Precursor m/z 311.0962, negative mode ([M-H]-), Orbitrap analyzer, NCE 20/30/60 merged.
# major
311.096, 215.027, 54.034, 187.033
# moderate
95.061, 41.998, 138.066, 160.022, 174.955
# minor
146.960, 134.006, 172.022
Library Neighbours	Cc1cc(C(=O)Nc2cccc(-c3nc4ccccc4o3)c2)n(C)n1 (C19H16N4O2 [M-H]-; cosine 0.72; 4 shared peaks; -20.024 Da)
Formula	C16H16N4OS
Smiles	Cc1cc(C(=O)NCc2cccnc2-c2ccsc2)n(C)n1
